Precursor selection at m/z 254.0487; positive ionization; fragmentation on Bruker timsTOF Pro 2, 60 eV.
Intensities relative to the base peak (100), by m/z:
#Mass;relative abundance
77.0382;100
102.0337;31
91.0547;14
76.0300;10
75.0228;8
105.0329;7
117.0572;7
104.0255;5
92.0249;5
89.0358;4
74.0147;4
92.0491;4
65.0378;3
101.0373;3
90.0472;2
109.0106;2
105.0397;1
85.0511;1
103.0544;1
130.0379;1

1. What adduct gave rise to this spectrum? [M+H-CH3OH]+
2. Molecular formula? C12H15NO5S
3. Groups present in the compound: ester; methoxy; sulfonamide; benzene ring; morpholine
4. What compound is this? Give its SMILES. COC(=O)c1ccccc1S(=O)(=O)N1CCOCC1
